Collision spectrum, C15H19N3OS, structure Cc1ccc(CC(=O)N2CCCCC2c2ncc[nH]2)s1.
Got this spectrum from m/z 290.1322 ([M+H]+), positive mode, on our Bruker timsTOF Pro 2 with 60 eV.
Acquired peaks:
<pre>
Mz 111.0267 Int 100
Mz 84.0814 Int 71
Mz 69.0454 Int 29
Mz 77.0393 Int 17
Mz 81.0453 Int 15
Mz 78.0469 Int 14
Mz 107.0610 Int 14
Mz 119.0611 Int 13
Mz 135.0922 Int 12
Mz 106.0530 Int 8
Mz 67.0550 Int 6
Mz 83.0609 Int 5
Mz 82.0530 Int 5
Mz 121.0760 Int 4
Mz 133.0765 Int 3
Mz 95.0611 Int 3
</pre>
